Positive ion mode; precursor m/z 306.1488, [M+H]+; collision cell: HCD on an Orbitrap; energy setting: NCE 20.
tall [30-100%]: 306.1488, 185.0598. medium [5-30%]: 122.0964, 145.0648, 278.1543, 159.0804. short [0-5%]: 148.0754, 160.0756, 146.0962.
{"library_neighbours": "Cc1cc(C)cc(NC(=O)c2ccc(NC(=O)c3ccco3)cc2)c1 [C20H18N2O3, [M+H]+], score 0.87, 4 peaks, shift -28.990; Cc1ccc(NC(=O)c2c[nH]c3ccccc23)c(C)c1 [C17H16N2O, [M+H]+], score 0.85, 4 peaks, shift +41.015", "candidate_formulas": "C20H19NO2 (-0.2 ppm), C12H20F5NO2 (+0.3 ppm), C12H21ClFN5O (-1.1 ppm); 16 CHNOPSFCl formulas within 5 ppm", "formula": "C20H19NO2", "precursor_ion": "C20H20NO2+", "smiles": "Cc1ccc(C)c(NC(=O)C2=Cc3ccc(C)cc3OC=C2)c1"}
